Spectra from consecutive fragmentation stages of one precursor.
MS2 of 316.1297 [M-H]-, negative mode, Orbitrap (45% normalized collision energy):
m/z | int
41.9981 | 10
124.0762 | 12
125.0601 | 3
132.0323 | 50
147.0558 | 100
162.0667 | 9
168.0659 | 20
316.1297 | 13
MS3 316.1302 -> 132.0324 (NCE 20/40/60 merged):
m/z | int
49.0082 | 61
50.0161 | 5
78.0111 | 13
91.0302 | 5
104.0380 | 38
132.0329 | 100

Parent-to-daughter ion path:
C16H18N3O4- -(C9H14NO3)-> C7H4N2O-
Formula	C16H19N3O4
Smiles	Cn1cc(C(=O)NC2CCC(C(=O)O)CC2)c(-c2ccco2)n1
